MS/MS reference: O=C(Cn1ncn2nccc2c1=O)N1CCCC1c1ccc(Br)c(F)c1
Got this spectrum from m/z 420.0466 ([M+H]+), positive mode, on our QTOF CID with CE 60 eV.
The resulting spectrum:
95.024 69
133.045 5 C9H6F+
146.054 2 C10H7F+
147.061 9 C10H8F+
148.068 14 C10H9F+
149.046 100 C6H5N4O+
Collision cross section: 183.2
